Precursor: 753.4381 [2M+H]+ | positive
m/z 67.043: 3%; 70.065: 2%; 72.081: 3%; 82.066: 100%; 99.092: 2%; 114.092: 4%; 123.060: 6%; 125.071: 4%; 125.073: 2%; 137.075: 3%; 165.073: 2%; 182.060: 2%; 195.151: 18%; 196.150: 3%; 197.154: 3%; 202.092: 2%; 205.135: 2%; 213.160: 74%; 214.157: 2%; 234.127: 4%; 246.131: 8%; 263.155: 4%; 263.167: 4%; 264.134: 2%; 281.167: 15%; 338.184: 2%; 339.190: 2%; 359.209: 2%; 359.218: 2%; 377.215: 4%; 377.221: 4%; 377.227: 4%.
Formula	C21H29FN2O3
Fragments	213.160 C11H21N2O2+, 123.060 C8H8F+, 82.066 C5H8N+
Rdbe	8
Groups	amide; alcohol; benzene ring; pyrrolidine; aryl fluoride
Smiles	CC(CC(=O)N1CCC(O)(CNC(=O)CC2(C)CC2)C1)c1cccc(F)c1
Name	N-({1-[3-(3-fluorophenyl)butanoyl]-3-hydroxypyrrolidin-3-yl}methyl)-2-(1-methylcyclopropyl)acetamide
Instrument	Bruker timsTOF Pro 2
Collision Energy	60 eV
Ccs	270.7
